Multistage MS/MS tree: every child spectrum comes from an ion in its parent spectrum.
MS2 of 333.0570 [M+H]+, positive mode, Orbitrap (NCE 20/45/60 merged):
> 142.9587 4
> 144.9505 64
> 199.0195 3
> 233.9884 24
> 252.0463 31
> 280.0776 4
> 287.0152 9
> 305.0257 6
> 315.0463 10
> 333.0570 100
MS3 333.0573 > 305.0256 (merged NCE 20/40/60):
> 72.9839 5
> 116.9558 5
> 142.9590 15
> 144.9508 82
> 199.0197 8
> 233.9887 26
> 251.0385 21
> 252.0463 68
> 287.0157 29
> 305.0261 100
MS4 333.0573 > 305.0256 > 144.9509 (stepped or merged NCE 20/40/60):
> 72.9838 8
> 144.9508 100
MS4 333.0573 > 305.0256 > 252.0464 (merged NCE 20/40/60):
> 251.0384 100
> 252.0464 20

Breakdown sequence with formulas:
C15H14ClN4OS+ -(C2H4)-> C13H10ClN4OS+ -(C8H8N4)-> C5H2ClOS+
C15H14ClN4OS+ -(C2H4)-> C13H10ClN4OS+ -(ClH2O)-> C13H8N4S+
FORMULA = C15H13ClN4OS
NAME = 5-CHLORO-N-{3-CYCLOBUTYL-[1,2,4]TRIAZOLO[4,3-A]PYRIDIN-8-YL}THIOPHENE-2-CARBOXAMIDE
SMILES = c1ccn2c(C3CCC3)nnc2c1NC(=O)c1ccc(Cl)s1
